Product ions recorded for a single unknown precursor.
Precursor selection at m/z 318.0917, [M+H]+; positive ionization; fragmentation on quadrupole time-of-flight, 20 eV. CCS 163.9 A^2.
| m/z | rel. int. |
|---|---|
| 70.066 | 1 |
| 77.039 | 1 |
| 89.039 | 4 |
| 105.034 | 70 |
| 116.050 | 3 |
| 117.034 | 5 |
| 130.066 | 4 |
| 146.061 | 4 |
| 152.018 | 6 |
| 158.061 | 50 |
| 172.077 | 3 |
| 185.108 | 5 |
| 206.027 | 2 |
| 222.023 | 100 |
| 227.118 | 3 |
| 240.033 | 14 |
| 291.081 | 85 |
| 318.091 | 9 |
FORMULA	C15H15N3O3S
GROUPS	nitrile; sulfonamide; benzene ring
SMILES	Cc1nc(S(=O)(=O)N(CC#N)C2CC2)c(-c2ccccc2)o1
